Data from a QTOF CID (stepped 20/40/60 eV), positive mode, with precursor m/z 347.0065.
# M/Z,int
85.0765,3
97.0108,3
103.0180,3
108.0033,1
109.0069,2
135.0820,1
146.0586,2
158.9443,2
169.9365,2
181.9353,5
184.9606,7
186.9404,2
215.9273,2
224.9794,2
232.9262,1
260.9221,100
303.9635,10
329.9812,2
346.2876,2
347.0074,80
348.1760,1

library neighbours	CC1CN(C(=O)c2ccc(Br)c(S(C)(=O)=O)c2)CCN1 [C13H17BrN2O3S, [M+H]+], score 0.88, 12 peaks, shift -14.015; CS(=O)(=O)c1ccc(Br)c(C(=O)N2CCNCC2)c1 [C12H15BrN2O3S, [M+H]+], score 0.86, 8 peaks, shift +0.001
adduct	[M+H]+
neutral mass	345.9987
formula	C12H15BrN2O3S
fragments	303.9635 C10H11BrNO3S+, 260.9221 C8H6BrO3S+, 184.9606 C7H6BrO+, 181.9353 C7H3BrO+, 85.0765 C4H9N2+
smiles	CS(=O)(=O)c1cc(C(=O)N2CCNCC2)ccc1Br
